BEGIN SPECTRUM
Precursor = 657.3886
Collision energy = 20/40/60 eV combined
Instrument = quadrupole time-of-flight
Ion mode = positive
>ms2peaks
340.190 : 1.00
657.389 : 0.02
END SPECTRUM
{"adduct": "[2M+Na]+", "formula": "C19H27NO3"}
